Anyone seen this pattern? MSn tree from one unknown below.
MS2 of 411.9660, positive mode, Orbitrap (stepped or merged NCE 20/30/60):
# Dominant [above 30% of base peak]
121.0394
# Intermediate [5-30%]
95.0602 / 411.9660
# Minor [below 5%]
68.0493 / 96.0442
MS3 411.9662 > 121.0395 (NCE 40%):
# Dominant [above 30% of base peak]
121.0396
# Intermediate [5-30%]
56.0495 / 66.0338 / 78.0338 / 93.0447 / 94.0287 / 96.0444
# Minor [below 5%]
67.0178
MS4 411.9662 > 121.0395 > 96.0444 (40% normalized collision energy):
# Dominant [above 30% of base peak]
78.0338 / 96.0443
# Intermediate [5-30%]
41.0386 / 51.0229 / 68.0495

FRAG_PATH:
C15H16Br2N3O+ -(C9H11Br2N)-> C6H5N2O+
Q: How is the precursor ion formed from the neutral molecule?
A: [M+H]+
Q: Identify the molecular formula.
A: C15H15Br2N3O
Q: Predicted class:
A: Benzenoids > Benzene and substituted derivatives
Q: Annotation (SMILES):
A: CC(C)c1cc(Br)c(NC(=O)Nc2cccnc2)c(Br)c1
